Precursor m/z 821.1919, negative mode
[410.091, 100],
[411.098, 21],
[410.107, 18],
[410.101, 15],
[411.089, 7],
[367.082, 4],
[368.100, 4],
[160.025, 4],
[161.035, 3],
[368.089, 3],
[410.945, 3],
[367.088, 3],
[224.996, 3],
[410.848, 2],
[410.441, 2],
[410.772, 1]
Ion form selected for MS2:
[2M-H]-
Enter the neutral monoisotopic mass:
411.1001
Suggest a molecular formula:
C19H17N5O4S
Which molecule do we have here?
N-({3-[(1H-imidazol-1-yl)methyl]phenyl}methyl)-2,4-dioxo-1,2,3,4-tetrahydroquinazoline-6-sulfonamide
Connectivity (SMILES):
O=c1[nH]c(=O)c2cc(S(=O)(=O)NCc3cccc(Cn4ccnc4)c3)ccc2[nH]1
Instrument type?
Bruker timsTOF Pro 2
Which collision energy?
60 eV
Collision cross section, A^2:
262.3
